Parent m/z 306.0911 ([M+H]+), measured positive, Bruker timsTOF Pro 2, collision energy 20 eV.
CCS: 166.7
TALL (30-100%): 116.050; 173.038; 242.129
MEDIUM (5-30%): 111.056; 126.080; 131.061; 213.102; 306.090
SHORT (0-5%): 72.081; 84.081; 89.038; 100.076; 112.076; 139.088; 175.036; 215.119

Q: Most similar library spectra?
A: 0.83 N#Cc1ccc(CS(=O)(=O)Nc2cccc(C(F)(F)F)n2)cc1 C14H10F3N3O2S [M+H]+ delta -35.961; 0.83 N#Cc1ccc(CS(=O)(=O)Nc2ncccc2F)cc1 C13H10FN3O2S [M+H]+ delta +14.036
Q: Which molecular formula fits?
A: C14H15N3O3S
Q: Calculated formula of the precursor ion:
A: C14H16N3O3S+
Q: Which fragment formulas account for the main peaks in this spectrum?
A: 126.080 C6H10N2O+; 116.050 C8H6N+; 111.056 C5H7N2O+
Q: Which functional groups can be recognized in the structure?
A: nitrile; sulfonamide; benzene ring
Q: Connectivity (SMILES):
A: CC(C)c1cc(NS(=O)(=O)Cc2ccc(C#N)cc2)no1
